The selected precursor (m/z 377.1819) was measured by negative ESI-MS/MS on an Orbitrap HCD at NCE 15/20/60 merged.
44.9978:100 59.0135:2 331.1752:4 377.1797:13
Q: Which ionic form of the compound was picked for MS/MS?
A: [M+HCOO]-
Q: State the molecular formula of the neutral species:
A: C16H28O7
Q: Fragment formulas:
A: 331.1752 C16H27O7-; 44.9978 CHO2-
Q: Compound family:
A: Lipids and lipid-like molecules > Fatty Acyls > Fatty acyl glycosides
Q: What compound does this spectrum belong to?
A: Betulalbuside A
Q: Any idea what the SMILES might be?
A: C=CC(C)(O)CCC=C(C)COC1OC(CO)C(O)C(O)C1O
